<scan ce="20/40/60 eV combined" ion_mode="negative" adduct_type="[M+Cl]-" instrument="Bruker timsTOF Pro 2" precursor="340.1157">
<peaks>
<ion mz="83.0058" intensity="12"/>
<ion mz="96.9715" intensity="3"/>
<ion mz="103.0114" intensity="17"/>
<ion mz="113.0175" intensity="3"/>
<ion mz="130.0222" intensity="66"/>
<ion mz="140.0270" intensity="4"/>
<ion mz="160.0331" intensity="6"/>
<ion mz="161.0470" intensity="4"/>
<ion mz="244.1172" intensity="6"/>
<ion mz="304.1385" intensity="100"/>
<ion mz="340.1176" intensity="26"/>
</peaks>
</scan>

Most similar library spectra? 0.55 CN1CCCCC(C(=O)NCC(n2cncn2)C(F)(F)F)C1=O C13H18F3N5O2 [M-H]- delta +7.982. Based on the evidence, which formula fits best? C12H18F3N5O. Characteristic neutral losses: ClH (hydrogen chloride) to 304.1385. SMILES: C1(C(=O)NCC(n2cncn2)C(F)(F)F)CCCNC1C.
